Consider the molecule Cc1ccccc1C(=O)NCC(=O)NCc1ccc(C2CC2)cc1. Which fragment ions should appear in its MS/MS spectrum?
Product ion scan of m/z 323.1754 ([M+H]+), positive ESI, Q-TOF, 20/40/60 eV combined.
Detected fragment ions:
above 30% of base peak: 91.0539 [C7H7+], 119.0489 [C8H7O+], 131.0853 [C10H11+]. 5-30%: 116.0623 [C9H8+]. below 5%: 74.0143 [C6H2+], 103.0538 [C8H7+], 115.0564, 127.0556 [C10H7+], 128.0601 [C10H8+], 130.0775 [C10H10+], 148.0753 [C9H10NO+], 149.0812, 176.0729.
